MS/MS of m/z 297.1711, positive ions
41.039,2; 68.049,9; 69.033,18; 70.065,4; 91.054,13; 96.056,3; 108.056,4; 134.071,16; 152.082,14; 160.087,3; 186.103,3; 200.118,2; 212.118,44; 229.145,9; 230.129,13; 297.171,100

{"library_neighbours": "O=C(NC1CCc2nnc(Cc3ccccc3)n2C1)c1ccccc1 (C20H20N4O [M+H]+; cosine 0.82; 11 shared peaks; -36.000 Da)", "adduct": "[M+H]+", "formula": "C17H20N4O", "precursor_ion": "C17H21N4O+", "smiles": "O=C(NC1CCc2nnc(Cc3ccccc3)n2C1)C1CC1", "instrument": "Orbitrap ID-X, MSn scans merged into one pseudo-MS2", "collision_energy": "merged NCE 20/40/45/60"}
